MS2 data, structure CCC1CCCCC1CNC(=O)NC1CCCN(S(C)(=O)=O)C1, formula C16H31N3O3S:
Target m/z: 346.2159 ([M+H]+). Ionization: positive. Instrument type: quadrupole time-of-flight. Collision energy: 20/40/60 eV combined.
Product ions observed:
M/Z	I(rel)
346.2164	4.8
181.0822	5.1
179.0854	100.0
164.0556	4.9
162.0588	90.5
142.1594	3.9
108.0115	10.8
84.0804	44.1
83.0724	4.0
82.0649	2.4
CCS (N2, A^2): 183.9
